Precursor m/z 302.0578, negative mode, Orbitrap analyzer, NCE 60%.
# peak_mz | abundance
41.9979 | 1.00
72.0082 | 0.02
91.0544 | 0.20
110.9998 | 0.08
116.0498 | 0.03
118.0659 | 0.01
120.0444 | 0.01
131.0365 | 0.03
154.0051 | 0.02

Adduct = [M-H]-
Neutral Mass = 303.0662
Precursor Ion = C16H13ClNO3-
Fragments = 110.9998 C6H4Cl-, 91.0544 C7H7-, 41.9979 CNO-
Diagnostic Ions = 41.9979 = cyanate
Formula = C16H14ClNO3
Rdbe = 10
Class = Organic acids and derivatives > Carboxylic acids and derivatives > Amino acids, peptides, and analogues
Groups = carboxylic acid; amide; benzene ring; aryl chloride
Smiles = O=C(NC(Cc1ccccc1)C(=O)O)c1ccc(Cl)cc1
